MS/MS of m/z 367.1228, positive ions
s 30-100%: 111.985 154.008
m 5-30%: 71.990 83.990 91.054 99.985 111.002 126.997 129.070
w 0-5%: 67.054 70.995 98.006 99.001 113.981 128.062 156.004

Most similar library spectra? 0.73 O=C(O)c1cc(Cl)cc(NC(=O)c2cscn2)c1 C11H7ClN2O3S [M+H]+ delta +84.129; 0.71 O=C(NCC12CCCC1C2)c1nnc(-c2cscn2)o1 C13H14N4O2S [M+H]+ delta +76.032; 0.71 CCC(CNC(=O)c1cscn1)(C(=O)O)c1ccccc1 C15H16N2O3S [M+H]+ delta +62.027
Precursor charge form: [M+H]+
Chemical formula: C19H18N4O2S
Formula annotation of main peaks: 154.008 C5H4N3OS+, 129.070 C10H9+, 91.054 C7H7+, 83.990 C3H2NS+, 67.054 C5H7+
How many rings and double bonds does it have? 13
Which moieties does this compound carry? amide; benzene ring; thiazole
Structure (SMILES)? O=C(NC1CC2CC1CC2c1ccccc1)c1nnc(-c2cscn2)o1
MS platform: Bruker timsTOF Pro 2
Which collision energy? 60 eV
CCS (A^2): 192.9
